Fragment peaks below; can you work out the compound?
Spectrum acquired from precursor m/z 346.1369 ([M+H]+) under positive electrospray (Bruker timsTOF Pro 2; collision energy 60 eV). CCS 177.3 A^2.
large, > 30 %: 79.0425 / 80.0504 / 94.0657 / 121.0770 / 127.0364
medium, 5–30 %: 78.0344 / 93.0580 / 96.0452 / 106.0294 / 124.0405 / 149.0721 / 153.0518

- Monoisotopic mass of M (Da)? 345.1289
- Give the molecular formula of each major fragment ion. 127.0364 C7H5F2+, 124.0405 C6H6NO2+, 78.0344 C5H4N+
- Propose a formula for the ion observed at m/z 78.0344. C5H4N+
- what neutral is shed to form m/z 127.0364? C11H13N3O2
- Chemical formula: C18H17F2N3O2
- Proposed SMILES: O=C(Cc1cccc(F)c1F)N1CCN(C(=O)c2ccncc2)CC1
- Chemical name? 2-(2,3-difluorophenyl)-1-[4-(pyridine-4-carbonyl)piperazin-1-yl]ethan-1-one
